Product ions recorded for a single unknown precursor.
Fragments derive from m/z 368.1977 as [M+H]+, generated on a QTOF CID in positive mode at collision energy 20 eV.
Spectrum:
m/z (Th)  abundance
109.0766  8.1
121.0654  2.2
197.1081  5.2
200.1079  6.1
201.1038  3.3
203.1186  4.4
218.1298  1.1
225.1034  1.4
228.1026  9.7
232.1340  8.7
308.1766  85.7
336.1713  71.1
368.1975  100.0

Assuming [M+H]+, what neutral mass results? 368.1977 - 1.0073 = 367.1904 Da.
Mass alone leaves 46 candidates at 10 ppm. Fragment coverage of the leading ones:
C21H25N3O3 +2.3 ppm, 100%
C11H23F2N9O3 +3.4 ppm, 99%
C15H26N7O2P +5.1 ppm, 99%
C21H25N3O3 was retained as the molecular formula: +2.3 ppm, RDBE 11, best fragment agreement.
Given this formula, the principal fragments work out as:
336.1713 C20H22N3O2+, loss of methanol (CH4O)
308.1766 C19H22N3O+, loss of C2H4O2
232.1340 C14H18NO2+, loss of C7H8N2O
228.1026 C14H14NO2+, loss of C7H12N2O
200.1079 C13H14NO+, loss of C8H12N2O2
197.1081 C13H13N2+, loss of C8H13NO3
109.0766 C6H9N2+, loss of C15H17NO3
Substructure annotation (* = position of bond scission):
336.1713 *C(C(=O)N1CCCC(C(=O)Nc2cccc(C)n2)C1)c1ccccc1
232.1340 *C1CCCN(C(=O)C(OC)c2ccccc2)C1
228.1026 *C(=O)C1CCCN(C(=O)C(*)c2ccccc2)C1
200.1079 *C1CCCN(C(=O)C(*)c2ccccc2)C1
Result: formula C21H25N3O3, SMILES c1ccc(NC(=O)C2CCCN(C(=O)C(OC)c3ccccc3)C2)nc1C
